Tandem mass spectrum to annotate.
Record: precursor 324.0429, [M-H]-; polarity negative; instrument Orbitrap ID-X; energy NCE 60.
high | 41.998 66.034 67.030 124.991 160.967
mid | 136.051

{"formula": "C13H13Cl2N5O", "smiles": "c1(Cl)cnc(N2CCN(C(=O)c3ccn[nH]3)CC2)c(Cl)c1"}
